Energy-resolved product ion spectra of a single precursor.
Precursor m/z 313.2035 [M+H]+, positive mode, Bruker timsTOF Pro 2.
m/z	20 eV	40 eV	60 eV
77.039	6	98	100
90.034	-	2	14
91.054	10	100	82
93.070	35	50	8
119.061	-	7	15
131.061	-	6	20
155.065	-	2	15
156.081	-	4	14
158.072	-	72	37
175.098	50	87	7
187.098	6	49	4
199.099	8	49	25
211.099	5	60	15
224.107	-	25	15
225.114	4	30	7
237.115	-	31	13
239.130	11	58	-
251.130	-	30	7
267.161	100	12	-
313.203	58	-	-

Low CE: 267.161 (C16H19N4+) most intense. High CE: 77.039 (C6H5+) most intense.
fragments: 267.161 C16H19N4+, 251.130 C15H15N4+, 239.130 C14H15N4+, 237.115 C14H13N4+, 225.114 C13H13N4+, 211.099 C12H11N4+, 199.099 C11H11N4+, 187.098 C10H11N4+
formula: C18H24N4O
smiles: CCOC1CC(Nc2cccc(-c3ncn(C)n3)c2)C12CCC2
